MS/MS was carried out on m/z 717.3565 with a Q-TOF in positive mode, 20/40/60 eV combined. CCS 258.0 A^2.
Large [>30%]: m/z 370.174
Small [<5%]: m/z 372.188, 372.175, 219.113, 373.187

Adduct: [2M+Na]+
Fragments: 370.174 C18H25N3NaO4+
Formula: C18H25N3O4
Smiles: NC(=O)C1CCC(C2CCN(C(=O)c3onc4c3CCCC4)CC2)O1
Name: (2R,5S)-5-[1-(4,5,6,7-tetrahydro-2,1-benzoxazole-3-carbonyl)piperidin-4-yl]oxolane-2-carboxamide
